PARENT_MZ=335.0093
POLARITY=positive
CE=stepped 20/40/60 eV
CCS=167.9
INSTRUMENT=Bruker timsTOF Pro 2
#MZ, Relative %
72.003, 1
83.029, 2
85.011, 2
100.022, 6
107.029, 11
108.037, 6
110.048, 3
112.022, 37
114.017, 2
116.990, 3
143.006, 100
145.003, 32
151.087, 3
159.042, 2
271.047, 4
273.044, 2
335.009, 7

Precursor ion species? [M+H]+. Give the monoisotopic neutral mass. 334.0013. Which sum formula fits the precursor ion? C12H13ClFN2O2S2+. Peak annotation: 143.006 C7H5ClF+; 112.022 C5H6NS+; 107.029 C7H4F+. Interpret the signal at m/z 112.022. C5H6NS+. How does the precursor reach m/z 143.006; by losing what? C5H8N2O2S2. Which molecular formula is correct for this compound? C12H12ClFN2O2S2. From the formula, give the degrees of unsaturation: 7. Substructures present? sulfonamide; benzene ring; thiazole; aryl fluoride; aryl chloride. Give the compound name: 1-(3-chloro-4-fluorophenyl)-N-[(5-methyl-1,3-thiazol-2-yl)methyl]methanesulfonamide. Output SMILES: Cc1cnc(CNS(=O)(=O)Cc2ccc(F)c(Cl)c2)s1.
